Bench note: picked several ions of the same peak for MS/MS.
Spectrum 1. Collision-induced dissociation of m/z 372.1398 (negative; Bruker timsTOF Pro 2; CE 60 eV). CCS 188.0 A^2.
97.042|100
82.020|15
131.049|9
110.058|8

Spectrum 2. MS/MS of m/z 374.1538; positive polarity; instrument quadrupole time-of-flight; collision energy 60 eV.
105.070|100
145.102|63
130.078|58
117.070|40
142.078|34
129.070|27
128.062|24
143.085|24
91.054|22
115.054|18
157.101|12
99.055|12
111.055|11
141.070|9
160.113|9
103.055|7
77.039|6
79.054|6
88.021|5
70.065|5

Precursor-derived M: 373.1471 from 372.1398 as [M-H]-, 373.1465 from 374.1538 as [M+H]+.
Formula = C19H23N3O3S
Fragments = from the [M+H]+ precursor, 145.102 C11H13+, 142.078 C11H10+, 130.078 C10H10+, 117.070 C9H9+, 105.070 C8H9+
Name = N-(5-methyl-1,2-oxazol-3-yl)-2-({2-[2-(2-methylphenyl)pyrrolidin-1-yl]-2-oxoethyl}sulfanyl)acetamide
Smiles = Cc1cc(NC(=O)CSCC(=O)N2CCCC2c2ccccc2C)no1
